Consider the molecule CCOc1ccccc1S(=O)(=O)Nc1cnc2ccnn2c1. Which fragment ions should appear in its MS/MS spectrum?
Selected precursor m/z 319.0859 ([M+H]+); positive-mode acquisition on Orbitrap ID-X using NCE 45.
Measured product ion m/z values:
134.0584; 1.000 C6H6N4+ | 141.0003; 0.508 C6H5O2S+ | 107.0475; 0.369 | 133.0507; 0.269 C6H5N4+ | 113.0053; 0.168 C5H5OS+ | 135.0663; 0.097 C6H7N4+ | 180.9843; 0.071 | 125.0053; 0.062 C6H5OS+ | 106.0397; 0.061 | 162.9736; 0.038 | 44.9791; 0.030 | 123.0914; 0.023 | 95.0488; 0.020 C6H7O+ | 121.0281; 0.020
